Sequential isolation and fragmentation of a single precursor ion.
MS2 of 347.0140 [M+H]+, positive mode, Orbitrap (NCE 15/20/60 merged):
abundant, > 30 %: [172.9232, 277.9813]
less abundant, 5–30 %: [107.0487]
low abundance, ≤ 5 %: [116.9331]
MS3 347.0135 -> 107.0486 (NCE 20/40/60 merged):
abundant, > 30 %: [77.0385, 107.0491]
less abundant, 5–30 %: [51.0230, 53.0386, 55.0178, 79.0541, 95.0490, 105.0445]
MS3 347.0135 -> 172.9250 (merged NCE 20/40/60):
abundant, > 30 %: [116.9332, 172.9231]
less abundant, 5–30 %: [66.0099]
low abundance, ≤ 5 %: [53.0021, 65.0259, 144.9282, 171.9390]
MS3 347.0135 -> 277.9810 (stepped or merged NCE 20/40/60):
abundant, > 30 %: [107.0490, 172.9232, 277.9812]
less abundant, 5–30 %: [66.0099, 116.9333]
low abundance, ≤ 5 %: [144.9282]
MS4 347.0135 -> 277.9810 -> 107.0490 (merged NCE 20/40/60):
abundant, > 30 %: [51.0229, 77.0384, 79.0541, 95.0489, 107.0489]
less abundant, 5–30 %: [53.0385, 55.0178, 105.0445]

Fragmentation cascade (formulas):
C14H12BrN4O2+ -(C2H3N3)-> C12H9BrNO2+
1. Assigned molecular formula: C14H11BrN4O2
2. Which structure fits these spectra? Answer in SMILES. O=C(Nc1ccc(Cn2cncn2)cc1)c1ccc(Br)o1
